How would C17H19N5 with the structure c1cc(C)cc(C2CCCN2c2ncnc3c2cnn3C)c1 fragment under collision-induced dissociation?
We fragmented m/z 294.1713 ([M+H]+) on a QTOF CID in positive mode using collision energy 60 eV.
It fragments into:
intense (30-100%): 91.055 [C7H7+]	105.071 [C8H9+]	115.055 [C9H7+]	128.063 [C10H8+]	129.071 [C10H9+]	130.078 [C10H10+]	133.052 [C6H5N4+]
moderate (5-30%): 77.040 [C6H5+]	79.055 [C6H7+]	103.055 [C8H7+]	117.071 [C9H9+]	127.055 [C10H7+]
